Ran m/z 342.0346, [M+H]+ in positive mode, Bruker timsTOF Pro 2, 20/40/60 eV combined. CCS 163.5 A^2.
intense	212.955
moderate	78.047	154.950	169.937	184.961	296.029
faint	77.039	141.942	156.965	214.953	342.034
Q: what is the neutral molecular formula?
C14H16BrNO4
Propose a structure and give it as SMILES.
COc1ccc(Br)c(C(=O)N2CCCCC2C(=O)O)c1
